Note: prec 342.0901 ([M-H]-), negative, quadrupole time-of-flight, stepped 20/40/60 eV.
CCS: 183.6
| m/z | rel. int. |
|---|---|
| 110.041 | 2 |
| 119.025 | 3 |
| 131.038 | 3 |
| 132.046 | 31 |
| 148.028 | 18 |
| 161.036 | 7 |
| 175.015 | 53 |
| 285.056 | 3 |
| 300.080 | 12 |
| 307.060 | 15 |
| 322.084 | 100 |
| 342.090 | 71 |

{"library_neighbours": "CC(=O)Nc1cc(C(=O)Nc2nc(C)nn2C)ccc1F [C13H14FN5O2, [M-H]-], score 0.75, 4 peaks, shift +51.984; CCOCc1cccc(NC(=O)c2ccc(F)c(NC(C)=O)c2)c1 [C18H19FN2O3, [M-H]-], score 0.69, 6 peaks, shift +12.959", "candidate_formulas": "C10H14FN9O2S (-0.4 ppm), C17H14FN3O4 (+1.6 ppm), C10H11F6N7 (-1.9 ppm), C12H23ClFN3OS2 (+5.4 ppm), C14H24Cl2FNOS (+9.9 ppm); 81 CHNOPSFCl formulas within 10 ppm", "formula": "C17H14FN3O4", "groups": "amide; benzene ring; aryl fluoride", "smiles": "CC(=O)Nc1cc(C(=O)Nc2ccc3c(c2)oc(=O)n3C)ccc1F", "name": "3-acetamido-4-fluoro-N-(3-methyl-2-oxo-2,3-dihydro-1,3-benzoxazol-6-yl)benzamide"}
